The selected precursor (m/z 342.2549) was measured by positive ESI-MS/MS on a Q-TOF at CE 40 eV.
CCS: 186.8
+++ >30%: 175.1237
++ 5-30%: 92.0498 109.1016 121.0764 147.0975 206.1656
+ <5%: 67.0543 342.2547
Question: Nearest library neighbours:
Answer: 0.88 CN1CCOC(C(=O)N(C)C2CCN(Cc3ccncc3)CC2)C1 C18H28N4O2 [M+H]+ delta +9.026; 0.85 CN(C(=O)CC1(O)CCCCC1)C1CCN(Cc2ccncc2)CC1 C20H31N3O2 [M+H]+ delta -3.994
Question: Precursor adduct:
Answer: [M+H]+
Question: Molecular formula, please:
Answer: C21H31N3O
Question: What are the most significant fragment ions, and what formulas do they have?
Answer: 206.1656 C12H20N3+, 175.1237 C11H15N2+, 121.0764 C7H9N2+, 109.1016 C8H13+, 92.0498 C6H6N+
Question: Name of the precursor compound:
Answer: 2-{bicyclo[2.2.1]heptan-2-yl}-N-methyl-N-{1-[(pyridin-4-yl)methyl]piperidin-4-yl}acetamide
Question: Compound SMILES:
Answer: CN(C(=O)CC1CC2CCC1C2)C1CCN(Cc2ccncc2)CC1
